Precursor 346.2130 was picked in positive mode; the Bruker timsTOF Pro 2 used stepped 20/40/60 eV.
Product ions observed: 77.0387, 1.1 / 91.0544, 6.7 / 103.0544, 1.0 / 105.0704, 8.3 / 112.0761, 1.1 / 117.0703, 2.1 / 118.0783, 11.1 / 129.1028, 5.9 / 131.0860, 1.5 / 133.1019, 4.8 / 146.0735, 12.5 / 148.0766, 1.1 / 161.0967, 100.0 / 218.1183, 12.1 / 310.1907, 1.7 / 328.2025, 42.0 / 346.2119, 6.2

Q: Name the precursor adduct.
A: [M+H]+
Q: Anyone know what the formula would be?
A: C19H27N3O3
Q: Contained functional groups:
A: amide; lactam; benzene ring
Q: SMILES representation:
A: CC(C)(C)c1ccc(C(=O)NCC(=O)NC2CCNC(=O)CC2)cc1
